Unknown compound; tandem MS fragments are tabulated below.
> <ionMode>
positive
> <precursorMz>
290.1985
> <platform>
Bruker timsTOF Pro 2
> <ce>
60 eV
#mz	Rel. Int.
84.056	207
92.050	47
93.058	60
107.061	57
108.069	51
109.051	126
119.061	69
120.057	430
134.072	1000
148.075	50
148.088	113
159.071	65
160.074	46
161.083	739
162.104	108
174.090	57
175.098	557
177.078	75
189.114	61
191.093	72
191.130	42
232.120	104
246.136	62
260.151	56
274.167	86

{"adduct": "[M+H]+", "neutral_mass": "289.1903", "formula": "C15H23N5O", "groups": "amide; pyrimidine", "smiles": "CCN(CC)C(=O)c1cc(C(C)(C)C)n2nc(C)nc2n1"}
